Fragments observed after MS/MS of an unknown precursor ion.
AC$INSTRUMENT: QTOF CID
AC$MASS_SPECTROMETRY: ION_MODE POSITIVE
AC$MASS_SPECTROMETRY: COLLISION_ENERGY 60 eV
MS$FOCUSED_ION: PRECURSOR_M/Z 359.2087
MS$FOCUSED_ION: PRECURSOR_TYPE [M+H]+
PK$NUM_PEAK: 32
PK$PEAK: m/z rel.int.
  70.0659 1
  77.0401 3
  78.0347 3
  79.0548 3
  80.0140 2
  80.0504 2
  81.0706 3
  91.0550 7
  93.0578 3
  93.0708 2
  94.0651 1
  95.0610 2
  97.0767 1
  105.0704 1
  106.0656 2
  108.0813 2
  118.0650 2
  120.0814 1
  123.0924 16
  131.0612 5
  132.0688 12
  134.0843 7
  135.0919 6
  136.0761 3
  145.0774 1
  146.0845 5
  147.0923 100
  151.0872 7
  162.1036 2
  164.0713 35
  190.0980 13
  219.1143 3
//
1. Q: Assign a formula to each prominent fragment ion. 164.0713 C9H10NO2+; 147.0923 C9H11N2+; 123.0924 C7H11N2+
2. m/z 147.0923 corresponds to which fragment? C9H11N2+
3. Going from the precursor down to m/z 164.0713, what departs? C10H17N3O
4. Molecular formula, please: C19H26N4O3
5. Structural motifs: amide, methoxy, pyrrolidine, imidazole
6. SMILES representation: c12c(C(=O)N3CC(OC)CC3c3nc(C)c(C)[nH]3)noc1CCCCC2
